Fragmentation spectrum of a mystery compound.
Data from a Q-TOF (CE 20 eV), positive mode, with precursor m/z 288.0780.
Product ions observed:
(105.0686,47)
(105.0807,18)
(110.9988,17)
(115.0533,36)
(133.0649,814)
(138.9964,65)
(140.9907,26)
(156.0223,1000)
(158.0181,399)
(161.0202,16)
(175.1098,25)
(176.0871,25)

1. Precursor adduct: [M+H]+
2. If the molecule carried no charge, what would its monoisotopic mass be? 287.0713
3. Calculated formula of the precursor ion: C16H15ClNO2+
4. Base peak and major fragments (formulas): 133.0649 C9H9O+, 115.0533 C9H7+, 105.0686 C8H9+
5. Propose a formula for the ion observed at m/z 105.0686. C8H9+
6. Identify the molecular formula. C16H14ClNO2
7. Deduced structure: O=C(NC1c2ccccc2CC1O)c1ccccc1Cl
